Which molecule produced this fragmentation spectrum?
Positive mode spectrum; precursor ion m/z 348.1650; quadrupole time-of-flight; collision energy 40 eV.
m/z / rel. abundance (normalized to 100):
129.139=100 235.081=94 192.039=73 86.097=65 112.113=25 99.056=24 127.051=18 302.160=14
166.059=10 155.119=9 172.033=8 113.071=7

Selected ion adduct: [M+H]+. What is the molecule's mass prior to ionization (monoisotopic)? 347.1569. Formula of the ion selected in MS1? C14H21F3N5O2+. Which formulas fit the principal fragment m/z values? 302.160 C13H19F3N5+, 235.081 C8H10F3N4O+, 192.039 C6H5F3N3O+, 129.139 C7H17N2+, 127.051 C5H7N2O2+, 112.113 C7H14N+, 99.056 C4H7N2O+, 86.097 C5H12N+. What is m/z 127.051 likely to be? C5H7N2O2+. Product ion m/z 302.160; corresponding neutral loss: CH2O2. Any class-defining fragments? 86.097 = leucine/isoleucine immonium. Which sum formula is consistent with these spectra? C14H20F3N5O2. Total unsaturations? 6. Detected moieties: lactam; urea; piperazine; pyrazole; trifluoromethyl. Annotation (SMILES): CC(C)CC1C(=O)NCCN1C(=O)Nc1ccn(CC(F)(F)F)n1. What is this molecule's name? 2-(2-methylpropyl)-3-oxo-N-[1-(2,2,2-trifluoroethyl)-1H-pyrazol-3-yl]piperazine-1-carboxamide.
